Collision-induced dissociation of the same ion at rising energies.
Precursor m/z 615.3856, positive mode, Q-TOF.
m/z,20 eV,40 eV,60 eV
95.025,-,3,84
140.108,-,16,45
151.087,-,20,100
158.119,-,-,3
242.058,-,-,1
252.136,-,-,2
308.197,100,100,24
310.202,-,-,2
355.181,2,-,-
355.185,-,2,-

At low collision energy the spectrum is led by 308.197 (C16H26N3O3+); at high energy, 151.087 (C8H11N2O+) takes over.
adduct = [2M+H]+
fragments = 308.197 C16H26N3O3+, 151.087 C8H11N2O+, 140.108 C8H14NO+, 95.025 C4H3N2O+
formula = C16H25N3O3
smiles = CC(C)(C)n1cc(C(=O)N2CCCCC2CCC(=O)O)cn1
